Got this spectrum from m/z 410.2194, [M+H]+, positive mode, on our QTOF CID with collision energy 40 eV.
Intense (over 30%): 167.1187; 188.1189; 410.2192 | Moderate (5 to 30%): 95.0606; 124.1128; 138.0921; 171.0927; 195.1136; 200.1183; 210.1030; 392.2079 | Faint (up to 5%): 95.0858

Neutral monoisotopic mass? 409.2114
Formula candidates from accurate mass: C22H27N5O3 (+1.8 ppm), C18H32FNO8 (+2.3 ppm), C22H35NO2S2 (+2.9 ppm), C16H31F4NO6 (+8.2 ppm); 65 CHNOPSFCl formulas within 10 ppm
Molecular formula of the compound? C22H27N5O3
What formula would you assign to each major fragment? 392.2079 C22H26N5O2+; 195.1136 C10H15N2O2+; 188.1189 C11H14N3+; 171.0927 C11H11N2+; 167.1187 C9H15N2O+; 138.0921 C8H12NO+; 124.1128 C8H14N+; 95.0606 C5H7N2+
Give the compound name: N-(3,5-dimethyl-1-phenyl-1H-pyrazol-4-yl)-2-{2,4-dioxo-1,3-diazaspiro[4.6]undecan-3-yl}acetamide
Give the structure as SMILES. Cc1nn(-c2ccccc2)c(C)c1NC(=O)CN1C(=O)NC2(CCCCCC2)C1=O
